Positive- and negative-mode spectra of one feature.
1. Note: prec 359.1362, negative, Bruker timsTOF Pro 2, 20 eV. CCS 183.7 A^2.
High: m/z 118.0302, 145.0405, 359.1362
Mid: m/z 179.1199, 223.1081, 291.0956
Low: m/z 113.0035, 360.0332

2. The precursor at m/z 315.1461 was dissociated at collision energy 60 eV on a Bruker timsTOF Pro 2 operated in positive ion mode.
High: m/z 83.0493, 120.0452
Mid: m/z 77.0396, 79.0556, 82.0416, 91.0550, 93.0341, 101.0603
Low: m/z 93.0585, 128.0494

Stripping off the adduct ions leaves 314.1380 from 359.1362 as [M+HCOO]-; 314.1388 from 315.1461 as [M+H]+.
1. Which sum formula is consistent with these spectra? C16H18N4O3
2. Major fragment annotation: from the [M+H]+ precursor, 120.0452 C7H6NO+, 101.0603 C5H9O2+, 83.0493 C5H7O+, 82.0416 C3H4N3+, 77.0396 C6H5+
3. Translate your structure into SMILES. N#Cc1cccc(OCc2cn(CC3(O)CCCOC3)nn2)c1
